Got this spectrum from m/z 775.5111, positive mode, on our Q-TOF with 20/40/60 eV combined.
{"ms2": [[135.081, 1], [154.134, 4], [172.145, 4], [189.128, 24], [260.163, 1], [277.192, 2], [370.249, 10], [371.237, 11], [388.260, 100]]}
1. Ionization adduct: [2M+H]+
2. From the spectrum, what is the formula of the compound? C22H33N3O3
3. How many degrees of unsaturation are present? 8
4. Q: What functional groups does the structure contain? amide, methoxy, primary amine, benzene ring, piperidine
5. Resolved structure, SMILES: C1CCC(C(=O)N2CCCC(C(=O)NCCN)C2)(c2ccc(C)c(OC)c2)C1
